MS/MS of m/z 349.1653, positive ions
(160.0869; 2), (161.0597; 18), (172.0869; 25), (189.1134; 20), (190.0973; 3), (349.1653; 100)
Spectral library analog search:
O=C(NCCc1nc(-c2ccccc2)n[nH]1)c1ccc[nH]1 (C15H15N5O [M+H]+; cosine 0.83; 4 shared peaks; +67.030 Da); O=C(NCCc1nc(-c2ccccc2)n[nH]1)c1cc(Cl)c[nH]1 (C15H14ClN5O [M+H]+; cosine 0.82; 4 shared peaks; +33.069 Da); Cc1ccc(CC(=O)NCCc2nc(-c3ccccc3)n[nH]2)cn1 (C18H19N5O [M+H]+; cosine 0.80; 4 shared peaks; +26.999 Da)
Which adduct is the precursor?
[M+H]+
Deduce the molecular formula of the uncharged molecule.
C20H20N4O2
Propose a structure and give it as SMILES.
C(CC(=O)NCc1cccnc1-c1cnn(C)c1)C(=O)c1ccccc1
MS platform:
Orbitrap ID-X
Which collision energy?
NCE 20
